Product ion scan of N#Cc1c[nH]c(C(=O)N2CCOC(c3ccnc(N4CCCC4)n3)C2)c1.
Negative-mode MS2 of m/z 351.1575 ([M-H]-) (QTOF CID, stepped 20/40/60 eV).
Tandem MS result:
strong (>30%): 91.031 [C5H3N2-] 160.052 [C8H6N3O-] 351.158 [C18H19N6O2-]
medium (5-30%): 116.026 [C6H2N3-] 130.042 [C7H4N3-] 190.099 [C10H12N3O-]
weak (<5%): 90.023 [C5H2N2-]
Collision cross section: 191.1
